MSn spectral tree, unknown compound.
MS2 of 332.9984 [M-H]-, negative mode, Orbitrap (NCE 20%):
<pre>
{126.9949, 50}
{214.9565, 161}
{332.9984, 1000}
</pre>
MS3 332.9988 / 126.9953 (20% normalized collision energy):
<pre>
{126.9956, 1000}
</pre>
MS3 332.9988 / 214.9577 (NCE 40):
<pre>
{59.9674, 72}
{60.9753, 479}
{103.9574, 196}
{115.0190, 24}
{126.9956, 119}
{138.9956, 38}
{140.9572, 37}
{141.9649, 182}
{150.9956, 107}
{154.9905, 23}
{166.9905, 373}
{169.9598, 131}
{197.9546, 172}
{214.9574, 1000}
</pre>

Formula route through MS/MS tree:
C16H10ClO4S-, minus C8H6O gives C8H4ClO3S-
{"formula": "C16H11ClO4S", "smiles": "O=C(CS(=O)(=O)c1ccc(Cl)cc1)c1cc2ccccc2o1", "name": "1-(1-benzofuran-2-yl)-2-[(4-chlorophenyl)sulfonyl]ethanone"}
